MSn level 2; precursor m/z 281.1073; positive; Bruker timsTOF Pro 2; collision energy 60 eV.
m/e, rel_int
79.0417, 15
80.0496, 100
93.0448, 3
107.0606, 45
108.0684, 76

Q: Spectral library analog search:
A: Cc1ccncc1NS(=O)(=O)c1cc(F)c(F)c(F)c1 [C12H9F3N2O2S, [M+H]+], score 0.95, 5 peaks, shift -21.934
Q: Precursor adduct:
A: [M+H]+
Q: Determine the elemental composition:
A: C12H16N4O2S
Q: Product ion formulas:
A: 108.0684 C6H8N2+, 107.0606 C6H7N2+, 80.0496 C5H6N+
Q: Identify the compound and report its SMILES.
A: Cc1ccncc1NS(=O)(=O)c1cnn(C(C)C)c1
